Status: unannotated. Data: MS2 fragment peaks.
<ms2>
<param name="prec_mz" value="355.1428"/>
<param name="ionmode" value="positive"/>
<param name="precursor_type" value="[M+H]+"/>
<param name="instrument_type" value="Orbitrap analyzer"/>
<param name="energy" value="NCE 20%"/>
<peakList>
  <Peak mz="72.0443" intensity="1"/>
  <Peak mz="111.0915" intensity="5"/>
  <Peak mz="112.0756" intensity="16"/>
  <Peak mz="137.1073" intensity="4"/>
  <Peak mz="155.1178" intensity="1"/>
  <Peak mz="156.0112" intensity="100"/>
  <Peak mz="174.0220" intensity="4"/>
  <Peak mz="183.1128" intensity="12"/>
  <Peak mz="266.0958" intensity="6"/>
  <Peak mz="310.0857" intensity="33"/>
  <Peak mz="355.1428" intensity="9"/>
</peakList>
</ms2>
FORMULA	C15H22N4O4S
SMILES	CC(NC(=O)C1CCN(C(=O)N(C)C)CC1)c1ncc(C(=O)O)s1
